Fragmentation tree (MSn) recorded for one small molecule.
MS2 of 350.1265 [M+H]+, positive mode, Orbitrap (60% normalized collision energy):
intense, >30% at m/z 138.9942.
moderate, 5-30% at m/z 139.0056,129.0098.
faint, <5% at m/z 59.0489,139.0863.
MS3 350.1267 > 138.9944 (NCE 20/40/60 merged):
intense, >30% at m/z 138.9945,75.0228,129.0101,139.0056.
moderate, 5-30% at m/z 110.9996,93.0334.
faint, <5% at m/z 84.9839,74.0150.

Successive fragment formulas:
C17H21ClN3O3+ -(C10H17N3O2)-> C7H4ClO+
formula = C17H20ClN3O3
smiles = N(C(=O)c1ccc(Cl)cc1)C1CCOC1c1cnn(CCOC)c1
